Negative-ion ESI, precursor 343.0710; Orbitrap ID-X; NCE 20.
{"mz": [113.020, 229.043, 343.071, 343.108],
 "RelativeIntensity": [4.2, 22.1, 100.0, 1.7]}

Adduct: [M-H]-
Candidate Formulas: C10H13ClF4N6O (+2.1 ppm), C12H19ClF2N2O3S (+2.8 ppm), C18H14F2N2OS (-3.5 ppm); 56 CHNOPSFCl formulas within 5 ppm
Formula: C18H14F2N2OS
Fragments: 113.020 C6H3F2-
Groups: amide; benzene ring; thiazole; aryl fluoride
Name: 3,5-DIFLUORO-N-{[4-(4-METHYL-1,3-THIAZOL-2-YL)PHENYL]METHYL}BENZAMIDE
Smiles: c1(-c2ccc(CNC(=O)c3cc(F)cc(F)c3)cc2)nc(C)cs1
